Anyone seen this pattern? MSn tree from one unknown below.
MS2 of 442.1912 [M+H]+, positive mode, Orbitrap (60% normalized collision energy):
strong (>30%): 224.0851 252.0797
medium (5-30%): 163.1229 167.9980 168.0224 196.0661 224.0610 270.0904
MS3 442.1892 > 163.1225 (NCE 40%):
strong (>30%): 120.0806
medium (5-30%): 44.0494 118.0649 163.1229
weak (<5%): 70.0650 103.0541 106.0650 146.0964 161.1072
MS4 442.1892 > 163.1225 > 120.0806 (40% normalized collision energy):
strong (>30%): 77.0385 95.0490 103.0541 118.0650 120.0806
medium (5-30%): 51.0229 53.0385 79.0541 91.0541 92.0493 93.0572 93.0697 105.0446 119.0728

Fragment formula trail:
C22H28N5O3S+ -(C12H13N3O3S)-> C10H15N2+ -(C2H5N)-> C8H10N+
Question: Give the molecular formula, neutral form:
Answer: C22H27N5O3S
Question: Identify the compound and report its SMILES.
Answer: CC(C)CN1C(=O)CSc2cnn(CC(=O)N3CCN(c4ccccc4)CC3)c(=O)c21
